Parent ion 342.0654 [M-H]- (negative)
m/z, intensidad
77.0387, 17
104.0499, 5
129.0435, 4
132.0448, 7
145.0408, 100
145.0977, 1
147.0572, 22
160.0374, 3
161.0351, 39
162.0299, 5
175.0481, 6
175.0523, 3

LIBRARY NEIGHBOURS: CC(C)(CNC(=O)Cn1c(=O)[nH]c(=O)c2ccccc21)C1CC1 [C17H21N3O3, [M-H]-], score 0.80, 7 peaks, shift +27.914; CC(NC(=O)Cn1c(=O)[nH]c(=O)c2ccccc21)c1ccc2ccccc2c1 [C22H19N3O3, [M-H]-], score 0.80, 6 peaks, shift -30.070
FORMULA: C17H14ClN3O3
GROUPS: amide, benzene ring, pyrimidine, aryl chloride
SMILES: c1ccc(CNC(=O)Cn2c(=O)[nH]c(=O)c3ccccc32)c(Cl)c1
INSTRUMENT: Bruker timsTOF Pro 2
COLLISION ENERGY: 60 eV
CCS: 250.7
